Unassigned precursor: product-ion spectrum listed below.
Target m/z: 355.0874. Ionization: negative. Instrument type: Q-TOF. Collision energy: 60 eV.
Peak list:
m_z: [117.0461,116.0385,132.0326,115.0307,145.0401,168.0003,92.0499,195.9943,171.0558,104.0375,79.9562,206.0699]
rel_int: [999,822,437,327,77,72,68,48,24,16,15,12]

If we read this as [M-H]-, the neutral should be 355.0874 + 1.0073 = 356.0947 Da.
Mass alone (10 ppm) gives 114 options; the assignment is C17H16N4O3S, error +1.0 ppm, RDBE 12.
The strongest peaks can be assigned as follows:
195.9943 C7H4N2O3S-, loss of C10H11N2
168.0003 C6H4N2O2S-, loss of C11H11N2O
132.0326 C7H4N2O-, loss of C10H11N2O2S
117.0461 C7H5N2-, loss of C10H10N2O3S
116.0385 C7H4N2-, loss of C10H11N2O3S
115.0307 C7H3N2-, loss of C10H12N2O3S
92.0499 C6H6N-, loss of C11H9N3O3S
Fragment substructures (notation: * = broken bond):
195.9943 *NC(=O)c1ccccc1NS(*)(=O)=O
132.0326 *NC(=O)c1ccccc1N*
117.0461 *c1c[nH]c2ncccc12
116.0385 *c1c[nH]c2ncccc12
Result: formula C17H16N4O3S, SMILES C=CCNC(=O)c1ccccc1NS(=O)(=O)c1c[nH]c2ncccc12
